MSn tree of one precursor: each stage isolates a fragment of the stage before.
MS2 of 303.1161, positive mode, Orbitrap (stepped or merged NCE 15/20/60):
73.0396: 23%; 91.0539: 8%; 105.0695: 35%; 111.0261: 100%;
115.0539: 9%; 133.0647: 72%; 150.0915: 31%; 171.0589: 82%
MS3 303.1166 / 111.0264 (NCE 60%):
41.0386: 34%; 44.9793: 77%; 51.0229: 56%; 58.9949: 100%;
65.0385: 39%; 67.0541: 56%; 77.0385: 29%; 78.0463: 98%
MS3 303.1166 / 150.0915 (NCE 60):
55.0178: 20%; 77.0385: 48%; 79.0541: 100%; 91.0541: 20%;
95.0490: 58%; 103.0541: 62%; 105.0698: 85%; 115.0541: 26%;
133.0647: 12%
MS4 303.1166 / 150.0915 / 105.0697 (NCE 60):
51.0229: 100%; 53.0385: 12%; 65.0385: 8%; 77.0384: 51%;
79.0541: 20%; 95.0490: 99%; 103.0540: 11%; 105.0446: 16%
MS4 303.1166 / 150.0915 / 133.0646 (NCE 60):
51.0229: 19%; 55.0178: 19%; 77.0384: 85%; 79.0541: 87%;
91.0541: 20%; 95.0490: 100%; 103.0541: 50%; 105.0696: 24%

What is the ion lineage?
C16H19N2O2S+, minus C10H12N2O2 gives C6H7S+
C16H19N2O2S+, minus C7H7NOS gives C9H12NO+, minus CH3NO gives C8H9+
C16H19N2O2S+, minus C7H7NOS gives C9H12NO+, minus H3N gives C9H9O+
ADDUCT: [M+H]+
FORMULA: C16H18N2O2S
SMILES: Cc1ccc(CNC(=O)NC2c3ccccc3CC2O)s1
